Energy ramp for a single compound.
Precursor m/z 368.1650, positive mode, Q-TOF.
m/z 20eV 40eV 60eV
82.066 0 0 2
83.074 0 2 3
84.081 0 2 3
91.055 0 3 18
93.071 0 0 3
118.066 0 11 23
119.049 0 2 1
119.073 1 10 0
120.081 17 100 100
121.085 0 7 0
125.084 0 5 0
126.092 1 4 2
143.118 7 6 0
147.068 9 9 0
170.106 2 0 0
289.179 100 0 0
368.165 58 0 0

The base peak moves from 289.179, C16H23N3O2+, at the lowest energy to 120.081, C8H10N+, at the highest.
- Fragmented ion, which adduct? [M+H]+
- Main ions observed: 289.179 C16H23N3O2+, 120.081 C8H10N+, 119.073 C8H9N+, 118.066 C8H8N+, 91.055 C7H7+
- Formula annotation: C17H25N3O4S
- Compound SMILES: N(CC(=O)NC1CCN(C(C)=O)CC1)(c1ccccc1C)S(C)(=O)=O
